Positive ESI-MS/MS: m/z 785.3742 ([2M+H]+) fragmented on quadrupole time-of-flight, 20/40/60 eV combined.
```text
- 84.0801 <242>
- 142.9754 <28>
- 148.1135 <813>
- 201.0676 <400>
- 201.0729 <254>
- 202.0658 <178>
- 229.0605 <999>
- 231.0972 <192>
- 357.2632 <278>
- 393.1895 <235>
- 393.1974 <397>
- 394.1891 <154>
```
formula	C22H24N4O3
groups	amide; benzene ring; pyridine; piperidine
smiles	Cn1cccc1C1CCCCN1C(=O)CNC(=O)c1cnc2ccccc2c1O
